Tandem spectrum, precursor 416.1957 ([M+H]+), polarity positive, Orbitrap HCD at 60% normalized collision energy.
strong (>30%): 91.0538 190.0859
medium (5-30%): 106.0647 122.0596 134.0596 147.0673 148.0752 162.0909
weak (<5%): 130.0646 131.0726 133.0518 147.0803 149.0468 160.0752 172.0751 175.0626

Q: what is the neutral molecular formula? C25H25N3O3
Candidate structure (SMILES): COc1ccc(N2CC(NC(=O)N(Cc3ccccc3)c3ccccc3)CC2=O)cc1
